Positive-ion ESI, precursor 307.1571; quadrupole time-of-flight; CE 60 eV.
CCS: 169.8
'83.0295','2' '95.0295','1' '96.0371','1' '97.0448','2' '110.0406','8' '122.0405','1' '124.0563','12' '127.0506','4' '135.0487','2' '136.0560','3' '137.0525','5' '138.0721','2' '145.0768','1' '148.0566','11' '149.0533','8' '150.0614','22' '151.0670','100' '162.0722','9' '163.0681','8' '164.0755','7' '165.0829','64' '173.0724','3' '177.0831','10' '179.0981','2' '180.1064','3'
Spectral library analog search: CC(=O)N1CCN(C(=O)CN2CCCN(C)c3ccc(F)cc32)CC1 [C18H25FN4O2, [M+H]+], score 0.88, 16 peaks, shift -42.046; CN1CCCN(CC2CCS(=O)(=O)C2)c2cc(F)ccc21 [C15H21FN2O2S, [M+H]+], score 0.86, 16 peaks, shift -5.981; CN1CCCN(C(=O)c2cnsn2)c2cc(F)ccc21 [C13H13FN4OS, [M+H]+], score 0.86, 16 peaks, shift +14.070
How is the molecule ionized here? [M+H]+
Formulas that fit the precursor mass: C16H23N2O2P (+0.4 ppm), C15H19FN4O2 (+2.0 ppm), C13H24FN2O3P (-3.4 ppm), C14H24ClFN2O2 (-4.0 ppm); 25 CHNOPSFCl formulas within 10 ppm
Give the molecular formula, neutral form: C15H19FN4O2
What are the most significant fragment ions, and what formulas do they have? 165.0829 C9H10FN2+, 151.0670 C8H8FN2+, 150.0614 C8H7FN2+, 148.0566 C9H7FN+, 124.0563 C7H7FN+
Proposed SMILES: CN1CCCN(CC(=O)N2CCNC2=O)c2cc(F)ccc21
Compound: 1-[2-(8-fluoro-5-methyl-2,3,4,5-tetrahydro-1H-1,5-benzodiazepin-1-yl)acetyl]imidazolidin-2-one
